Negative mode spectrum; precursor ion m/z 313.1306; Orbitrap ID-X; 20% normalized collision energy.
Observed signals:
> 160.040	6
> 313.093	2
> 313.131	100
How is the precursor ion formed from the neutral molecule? [M-H]-
Which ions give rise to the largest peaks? 160.040 C9H6NO2-
Write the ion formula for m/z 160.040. C9H6NO2-
Neutral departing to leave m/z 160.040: C7H11N3O
Composition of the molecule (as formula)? C16H18N4O3
Calc. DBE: 10
Substructures: amide, benzene ring, pyrazole
In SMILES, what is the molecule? O=C(CNC(=O)c1ccccc1)Nc1cnn(C2CCOC2)c1
